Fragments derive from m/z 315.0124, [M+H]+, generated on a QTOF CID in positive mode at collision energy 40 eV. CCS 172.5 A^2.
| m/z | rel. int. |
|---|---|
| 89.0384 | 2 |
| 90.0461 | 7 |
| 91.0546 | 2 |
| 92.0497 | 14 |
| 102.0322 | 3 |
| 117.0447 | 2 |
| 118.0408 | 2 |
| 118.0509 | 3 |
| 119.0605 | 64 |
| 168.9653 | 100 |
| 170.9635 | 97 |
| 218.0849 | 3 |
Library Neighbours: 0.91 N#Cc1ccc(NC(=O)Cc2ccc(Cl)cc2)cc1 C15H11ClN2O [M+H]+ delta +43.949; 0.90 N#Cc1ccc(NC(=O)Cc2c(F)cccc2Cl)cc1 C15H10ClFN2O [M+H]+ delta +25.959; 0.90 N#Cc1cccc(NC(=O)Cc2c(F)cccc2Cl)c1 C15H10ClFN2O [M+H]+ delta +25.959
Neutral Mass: 314.0055
Formula: C15H11BrN2O
Smiles: N#Cc1ccc(NC(=O)Cc2ccc(Br)cc2)cc1
